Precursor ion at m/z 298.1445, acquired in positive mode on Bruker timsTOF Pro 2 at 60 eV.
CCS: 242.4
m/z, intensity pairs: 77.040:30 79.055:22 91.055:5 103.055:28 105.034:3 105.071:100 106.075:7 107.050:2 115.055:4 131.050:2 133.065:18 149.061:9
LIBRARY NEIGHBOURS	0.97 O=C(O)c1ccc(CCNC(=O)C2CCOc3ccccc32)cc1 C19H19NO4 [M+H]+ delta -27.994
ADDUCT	[M+H]+
NEUTRAL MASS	297.1365
FORMULA	C18H19NO3
GROUPS	secondary amine; benzene ring
SMILES	O1CCOc2cccc(CNC3CCOc4ccccc43)c21
NAME	N-[(2,3-dihydro-1,4-benzodioxin-5-yl)methyl]-3,4-dihydro-2H-1-benzopyran-4-amine
